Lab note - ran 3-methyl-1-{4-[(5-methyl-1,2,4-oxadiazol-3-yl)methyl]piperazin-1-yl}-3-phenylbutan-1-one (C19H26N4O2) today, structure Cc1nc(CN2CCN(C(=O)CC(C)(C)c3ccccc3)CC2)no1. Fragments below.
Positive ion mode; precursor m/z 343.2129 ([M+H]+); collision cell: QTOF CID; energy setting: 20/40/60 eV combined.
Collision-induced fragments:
# +++ [> 30 %]
183.1247, 119.0862, 99.0921, 343.2134, 91.0549, 259.1810
# + [≤ 5 %]
84.0686, 97.0768, 70.0660
